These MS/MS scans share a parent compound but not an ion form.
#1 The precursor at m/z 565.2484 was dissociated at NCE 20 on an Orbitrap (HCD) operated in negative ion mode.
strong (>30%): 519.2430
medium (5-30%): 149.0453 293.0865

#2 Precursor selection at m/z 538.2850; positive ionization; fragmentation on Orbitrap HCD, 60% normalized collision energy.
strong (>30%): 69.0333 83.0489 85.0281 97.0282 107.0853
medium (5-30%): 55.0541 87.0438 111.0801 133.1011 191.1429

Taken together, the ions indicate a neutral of 520.2502 from 565.2484 as [M+HCOO]-, 520.2512 from 538.2850 as [M+NH4]+.
- Neutral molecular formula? C24H40O12
- What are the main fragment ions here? from the [M+HCOO]- precursor, 519.2430 C24H39O12-; 293.0865 C11H17O9-; 149.0453 C5H9O5-
- Identify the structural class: Lipids and lipid-like molecules > Fatty Acyls > Fatty acyl glycosides
- Natural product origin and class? Terpenoids > Apocarotenoids
- Top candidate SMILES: C1(O)C(O)C(COC2OCC(O)C(O)C2O)OC(OC(C)C=CC2(O)C(C)CC(=O)CC2(C)C)C1O
- Organisms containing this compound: Alangium platanifolium
